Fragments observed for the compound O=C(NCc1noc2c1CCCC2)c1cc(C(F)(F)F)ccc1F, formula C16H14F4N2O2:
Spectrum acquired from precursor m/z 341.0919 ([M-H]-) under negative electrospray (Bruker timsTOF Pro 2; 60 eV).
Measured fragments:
TALL: m/z 143.0118 [C7H2F3-], 122.0619
MEDIUM: m/z 66.0364, 163.0154, 92.9944
SHORT: m/z 94.0288 [C5H4NO-], 78.0345 [C5H4N-], 94.0307
CCS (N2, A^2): 176.2
